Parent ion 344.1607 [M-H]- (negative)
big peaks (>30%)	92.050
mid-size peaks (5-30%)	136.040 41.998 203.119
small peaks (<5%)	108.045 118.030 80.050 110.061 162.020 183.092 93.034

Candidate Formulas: C13H24ClN7O2 (-0.1 ppm), C18H23N3O4 (-2.5 ppm), C12H28ClN3O6 (+3.8 ppm), C11H29ClN5O3P (-4.9 ppm); 22 CHNOPSFCl formulas within 5 ppm
Formula: C18H23N3O4
Smiles: O=C(O)c1ccc(NC(=O)C2CCN(C(=O)N3CCCC3)CC2)cc1
Instrument: Orbitrap ID-X
Collision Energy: NCE 60
